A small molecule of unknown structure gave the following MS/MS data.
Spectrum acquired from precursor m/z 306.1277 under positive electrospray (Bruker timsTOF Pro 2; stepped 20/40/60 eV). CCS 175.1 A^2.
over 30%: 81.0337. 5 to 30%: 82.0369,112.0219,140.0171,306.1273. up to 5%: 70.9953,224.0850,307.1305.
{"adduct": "[M+H]+", "precursor_ion": "C15H20N3O2S+", "formula": "C15H19N3O2S", "smiles": "Cc1nc(C)c(C(=O)N2CCN(Cc3ccco3)CC2)s1"}
